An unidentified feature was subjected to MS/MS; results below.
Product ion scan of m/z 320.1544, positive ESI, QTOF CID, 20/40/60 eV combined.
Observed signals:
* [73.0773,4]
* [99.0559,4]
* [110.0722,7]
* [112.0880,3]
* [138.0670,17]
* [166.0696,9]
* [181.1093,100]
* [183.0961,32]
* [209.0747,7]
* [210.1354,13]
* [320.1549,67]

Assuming [M+H]+, subtracting the adduct gives 320.1544 - 1.0073 = 319.1471 Da for the neutral.
Formula: C15H21N5OS, +1.4 ppm, RDBE 8 (one of 32 candidates at 10 ppm).
Annotated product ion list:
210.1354 C9H16N5O+, loss of C6H6S
183.0961 C9H15N2S+, loss of C6H7N3O
181.1093 C8H13N4O+, loss of C7H9NS
166.0696 C9H12NS+, loss of C6H10N4O
138.0670 C6H8N3O+, loss of C9H14N2S
Possible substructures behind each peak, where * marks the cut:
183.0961 *NCCN1CCc2sccc2C1
181.1093 *CCNC(=O)Nc1cn(C)nc1C
166.0696 *CCN1CCc2sccc2C1
138.0670 *C(=O)Nc1cn(C)nc1C
The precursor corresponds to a C15H21N5OS species with structure Cc1nn(C)cc1NC(=O)NCCN1CCc2sccc2C1.
